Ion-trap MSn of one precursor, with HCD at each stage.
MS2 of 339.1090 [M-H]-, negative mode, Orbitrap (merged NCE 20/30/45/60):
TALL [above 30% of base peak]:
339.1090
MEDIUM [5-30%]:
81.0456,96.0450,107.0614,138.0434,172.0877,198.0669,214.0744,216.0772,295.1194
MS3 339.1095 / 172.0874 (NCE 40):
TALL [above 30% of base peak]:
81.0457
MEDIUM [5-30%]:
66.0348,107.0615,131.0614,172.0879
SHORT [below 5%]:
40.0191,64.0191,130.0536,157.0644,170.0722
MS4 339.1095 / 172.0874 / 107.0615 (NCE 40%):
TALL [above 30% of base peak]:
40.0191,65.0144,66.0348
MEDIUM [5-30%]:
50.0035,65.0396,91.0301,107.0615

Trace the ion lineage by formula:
C17H15N4O4-, minus C7H5NO4 gives C10H10N3-
Formula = C17H16N4O4
Smiles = Cc1onc(C)c1C(=O)Nc1cccc(-n2ncc(C(=O)O)c2C)c1
